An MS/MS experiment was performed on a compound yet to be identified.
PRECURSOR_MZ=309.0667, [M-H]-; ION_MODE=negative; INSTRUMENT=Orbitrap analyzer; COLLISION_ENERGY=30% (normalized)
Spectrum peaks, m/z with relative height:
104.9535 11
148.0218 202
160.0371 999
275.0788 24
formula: C15H13F3N2S
smiles: c1(CNC(=S)Nc2cccc(C(F)(F)F)c2)ccccc1
